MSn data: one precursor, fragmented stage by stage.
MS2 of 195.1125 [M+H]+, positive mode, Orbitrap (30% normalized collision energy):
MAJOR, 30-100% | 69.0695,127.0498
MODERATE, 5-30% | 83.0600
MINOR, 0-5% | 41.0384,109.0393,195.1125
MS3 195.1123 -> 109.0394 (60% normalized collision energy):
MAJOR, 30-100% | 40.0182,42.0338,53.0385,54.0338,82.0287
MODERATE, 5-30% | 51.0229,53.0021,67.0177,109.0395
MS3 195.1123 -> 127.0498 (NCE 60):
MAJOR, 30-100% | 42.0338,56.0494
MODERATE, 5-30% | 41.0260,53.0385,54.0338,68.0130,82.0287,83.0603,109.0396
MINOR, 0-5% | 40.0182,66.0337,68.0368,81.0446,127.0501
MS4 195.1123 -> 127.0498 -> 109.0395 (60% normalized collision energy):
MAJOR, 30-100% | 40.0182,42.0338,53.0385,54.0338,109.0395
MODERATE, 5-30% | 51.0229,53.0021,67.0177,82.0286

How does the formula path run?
C10H15N2O2+ -(C5H10O)-> C5H5N2O+
C10H15N2O2+ -(C5H8)-> C5H7N2O2+ -(H2O)-> C5H5N2O+
- What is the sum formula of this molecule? C10H14N2O2
- Output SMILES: Cc1c(C(=O)O)cnn1C1CCCC1
